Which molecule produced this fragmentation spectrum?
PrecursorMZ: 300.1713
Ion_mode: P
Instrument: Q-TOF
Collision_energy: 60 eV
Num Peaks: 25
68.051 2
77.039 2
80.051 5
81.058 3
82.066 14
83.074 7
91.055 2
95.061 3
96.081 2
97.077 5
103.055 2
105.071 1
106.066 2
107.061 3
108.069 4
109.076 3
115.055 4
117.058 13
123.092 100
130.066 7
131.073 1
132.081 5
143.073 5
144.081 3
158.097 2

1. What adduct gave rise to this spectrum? [M+H]+
2. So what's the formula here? C17H21N3O2
3. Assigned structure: Cc1n[nH]c(C)c1C(C)C(=O)N1CC(CO)c2ccccc21
